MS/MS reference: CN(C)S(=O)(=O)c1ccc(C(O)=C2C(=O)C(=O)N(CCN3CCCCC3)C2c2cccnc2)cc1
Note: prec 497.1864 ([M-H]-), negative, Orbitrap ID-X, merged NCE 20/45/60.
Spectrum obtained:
<pre>
(63.962 15)
(64.970 31)
(108.012 50)
(207.068 100)
(223.062 31)
(235.062 21)
(243.034 16)
(271.029 19)
(287.084 29)
(315.079 81)
(389.173 15)
(497.184 74)
</pre>
